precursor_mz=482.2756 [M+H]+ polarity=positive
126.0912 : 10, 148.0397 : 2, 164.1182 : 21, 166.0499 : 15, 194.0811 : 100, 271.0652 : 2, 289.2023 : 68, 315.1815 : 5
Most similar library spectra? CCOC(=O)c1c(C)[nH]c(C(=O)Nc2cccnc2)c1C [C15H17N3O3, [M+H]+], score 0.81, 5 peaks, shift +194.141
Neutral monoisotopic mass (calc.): 481.2689
Candidate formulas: C28H42Cl2FN (+1.0 ppm), C26H35N5O4 (-1.2 ppm), C26H41ClFN3S (-2.2 ppm), C26H38ClF2N3O (+2.4 ppm), C24H40N3O5P (-4.6 ppm); 55 CHNOPSFCl formulas within 5 ppm
MolecularFormula: C26H35N5O4
Parent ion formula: C26H36N5O4+
Major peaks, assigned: 315.1815 C17H23N4O2+; 289.2023 C16H25N4O+; 194.0811 C10H12NO3+; 166.0499 C8H8NO3+; 164.1182 C9H14N3+; 126.0912 C7H12NO+
Q: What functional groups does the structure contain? ester, amide, pyridine, piperidine, piperazine
Compound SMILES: CCOC(=O)c1[nH]c(C)c(C(=O)N2CCC(CC(=O)N3CCN(c4ccccn4)CC3)CC2)c1C
Instrument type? Orbitrap ID-X
Which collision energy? 30% (normalized)
